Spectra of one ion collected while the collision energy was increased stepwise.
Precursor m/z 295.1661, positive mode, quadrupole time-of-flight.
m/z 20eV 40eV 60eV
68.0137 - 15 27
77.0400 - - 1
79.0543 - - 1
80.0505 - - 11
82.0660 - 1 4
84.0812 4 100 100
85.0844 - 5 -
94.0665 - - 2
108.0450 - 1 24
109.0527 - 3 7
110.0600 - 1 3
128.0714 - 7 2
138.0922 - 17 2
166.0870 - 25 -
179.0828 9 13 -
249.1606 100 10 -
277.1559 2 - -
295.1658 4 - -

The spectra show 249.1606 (C14H21N2O2+) as the strongest signal at low energy, with 84.0812 (C5H10N+) taking its place at high energy.
Ionization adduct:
[M+H]+
Base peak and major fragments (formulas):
249.1606 C14H21N2O2+; 179.0828 C9H11N2O2+; 166.0870 C9H12NO2+; 138.0922 C8H12NO+; 108.0450 C6H6NO+; 84.0812 C5H10N+; 80.0505 C5H6N+; 68.0137 C3H2NO+
Best-fit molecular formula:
C15H22N2O4
In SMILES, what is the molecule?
CCC(CC)c1cc(C(=O)N2CCCCC2C(=O)O)on1
